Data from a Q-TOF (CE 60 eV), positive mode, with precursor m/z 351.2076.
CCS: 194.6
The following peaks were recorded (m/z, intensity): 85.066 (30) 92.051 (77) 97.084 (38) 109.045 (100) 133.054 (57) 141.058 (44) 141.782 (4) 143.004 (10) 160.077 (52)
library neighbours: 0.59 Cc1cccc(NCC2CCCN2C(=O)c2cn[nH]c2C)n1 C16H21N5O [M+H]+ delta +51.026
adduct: [M+H]+
neutral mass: 350.2006
formula: C19H27FN2O3
fragments: 109.045 C7H6F+, 85.066 C5H9O+
diagnostic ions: 109.045 = fluorobenzyl
name: N-[1-(4-fluorophenyl)-2-methylpropyl]-2-(3-hydroxy-2-oxoazepan-1-yl)-N-methylacetamide
smiles: CC(C)C(c1ccc(F)cc1)N(C)C(=O)CN1CCCCC(O)C1=O
